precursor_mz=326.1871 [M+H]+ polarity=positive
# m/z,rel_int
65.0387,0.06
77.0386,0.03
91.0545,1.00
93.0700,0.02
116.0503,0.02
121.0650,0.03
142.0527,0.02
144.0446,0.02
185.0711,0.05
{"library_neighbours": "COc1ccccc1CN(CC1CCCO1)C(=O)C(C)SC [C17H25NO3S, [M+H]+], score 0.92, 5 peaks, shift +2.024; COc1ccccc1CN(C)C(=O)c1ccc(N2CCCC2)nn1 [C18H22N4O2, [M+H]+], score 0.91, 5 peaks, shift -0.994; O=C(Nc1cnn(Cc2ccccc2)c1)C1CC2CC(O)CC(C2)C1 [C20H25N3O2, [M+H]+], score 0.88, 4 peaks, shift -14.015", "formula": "C19H23N3O2", "fragments": "185.0711 C11H9N2O+; 91.0545 C7H7+; 65.0387 C5H5+", "groups": "amide; methoxy; benzene ring; pyridine", "smiles": "COc1ccccc1CN(C(=O)c1cc(N(C)C)ccn1)C1CC1", "instrument": "Bruker timsTOF Pro 2", "collision_energy": "60 eV", "ccs": "177.3"}
